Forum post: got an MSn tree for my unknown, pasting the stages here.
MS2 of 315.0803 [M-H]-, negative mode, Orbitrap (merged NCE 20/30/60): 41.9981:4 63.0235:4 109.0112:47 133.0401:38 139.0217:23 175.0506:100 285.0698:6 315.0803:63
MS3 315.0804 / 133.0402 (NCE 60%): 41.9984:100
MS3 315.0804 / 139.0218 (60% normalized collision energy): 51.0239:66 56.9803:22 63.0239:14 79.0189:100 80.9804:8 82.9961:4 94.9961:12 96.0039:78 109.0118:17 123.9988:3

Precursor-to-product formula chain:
C16H15N2O3S-, minus C9H10O2S gives C7H5N2O-
C16H15N2O3S-, minus C9H8N2O2 gives C7H7OS-
{"formula": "C16H16N2O3S", "smiles": "CC(=O)Nc1cccc(NC(=O)c2cc3c(s2)CCOC3)c1"}
